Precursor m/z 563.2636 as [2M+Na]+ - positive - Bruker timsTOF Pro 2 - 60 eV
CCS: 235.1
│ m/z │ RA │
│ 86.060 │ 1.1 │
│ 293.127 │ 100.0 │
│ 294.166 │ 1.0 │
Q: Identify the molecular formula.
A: C16H18N2O2
Q: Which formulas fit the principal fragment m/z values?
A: 293.127 C16H18N2NaO2+
Q: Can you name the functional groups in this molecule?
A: amide, benzene ring
Q: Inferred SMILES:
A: c1ccc2ccccc2c1CC(=O)NC(C)CC(N)=O
